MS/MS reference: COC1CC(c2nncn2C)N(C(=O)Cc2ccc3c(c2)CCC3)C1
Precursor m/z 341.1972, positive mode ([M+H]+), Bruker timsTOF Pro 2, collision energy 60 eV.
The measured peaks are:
{"mass": [68.050, 84.056, 91.055, 100.076, 103.055, 115.055, 116.063, 129.071, 131.086, 198.127], "rel_int": [0.219, 1.000, 0.330, 0.276, 0.022, 0.107, 0.205, 0.088, 0.828, 0.021]}
CCS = 180.2
